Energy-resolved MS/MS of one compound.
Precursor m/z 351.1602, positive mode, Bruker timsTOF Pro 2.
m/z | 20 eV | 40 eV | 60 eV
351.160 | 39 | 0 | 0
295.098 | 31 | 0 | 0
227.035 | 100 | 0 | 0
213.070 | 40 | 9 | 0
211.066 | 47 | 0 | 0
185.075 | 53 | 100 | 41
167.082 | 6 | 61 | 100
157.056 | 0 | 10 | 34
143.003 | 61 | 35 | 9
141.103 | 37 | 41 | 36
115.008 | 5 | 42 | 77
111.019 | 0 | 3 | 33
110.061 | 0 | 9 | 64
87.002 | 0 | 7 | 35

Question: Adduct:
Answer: [M+H]+
Question: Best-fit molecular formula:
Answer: C15H22N6O2S
Question: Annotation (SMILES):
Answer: o1nc(C(C)(C)C)cc1NC(=O)CSc1nnnn1C1CCCC1
Question: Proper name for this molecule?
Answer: N-(3-tert-butyl-1,2-oxazol-5-yl)-2-[(1-cyclopentyl-1H-1,2,3,4-tetrazol-5-yl)sulfanyl]acetamide
